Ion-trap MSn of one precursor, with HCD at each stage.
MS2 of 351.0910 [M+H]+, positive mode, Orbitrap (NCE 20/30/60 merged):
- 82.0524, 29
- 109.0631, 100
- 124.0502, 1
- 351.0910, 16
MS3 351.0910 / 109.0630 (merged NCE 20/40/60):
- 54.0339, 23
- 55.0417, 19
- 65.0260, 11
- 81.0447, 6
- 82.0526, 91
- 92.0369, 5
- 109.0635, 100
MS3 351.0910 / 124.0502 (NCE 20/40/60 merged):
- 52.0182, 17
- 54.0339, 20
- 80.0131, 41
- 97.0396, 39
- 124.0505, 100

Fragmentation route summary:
C18H15N4O2S+, minus C13H8NO2S gives C5H7N3+
FORMULA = C18H14N4O2S
SMILES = C(#N)c1ccc(-c2ccc(S(=O)(=O)Nc3cccc(N)n3)cc2)cc1
